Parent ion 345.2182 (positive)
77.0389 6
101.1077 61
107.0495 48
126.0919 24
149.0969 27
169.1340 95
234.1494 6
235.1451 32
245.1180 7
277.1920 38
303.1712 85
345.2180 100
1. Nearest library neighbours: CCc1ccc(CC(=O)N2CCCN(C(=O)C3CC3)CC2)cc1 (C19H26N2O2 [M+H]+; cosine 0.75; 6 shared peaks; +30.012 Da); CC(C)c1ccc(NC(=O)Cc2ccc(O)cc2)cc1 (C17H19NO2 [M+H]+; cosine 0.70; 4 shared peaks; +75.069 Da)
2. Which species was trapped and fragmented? [M+H]+
3. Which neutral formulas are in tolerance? C19H33ClO3 (-2.6 ppm), C20H28N2O3 (+2.7 ppm), C10H26F2N8O3 (+3.9 ppm), C20H28F4 (-5.2 ppm), C18H27F3N2O (+9.8 ppm); 27 CHNOPSFCl formulas within 10 ppm
4. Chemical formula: C20H28N2O3
5. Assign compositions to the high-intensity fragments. 303.1712 C17H23N2O3+; 277.1920 C16H25N2O2+; 235.1451 C13H19N2O2+; 169.1340 C9H17N2O+; 149.0969 C10H13O+; 126.0919 C7H12NO+; 107.0495 C7H7O+; 101.1077 C5H13N2+
6. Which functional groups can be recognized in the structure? amide, benzene ring
7. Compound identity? 1-(4-cyclopropanecarbonyl-1,4-diazepan-1-yl)-2-[3-(propan-2-yloxy)phenyl]ethan-1-one
8. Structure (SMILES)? CC(C)Oc1cccc(CC(=O)N2CCCN(C(=O)C3CC3)CC2)c1
9. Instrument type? Bruker timsTOF Pro 2
10. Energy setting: stepped 20/40/60 eV
11. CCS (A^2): 175.3
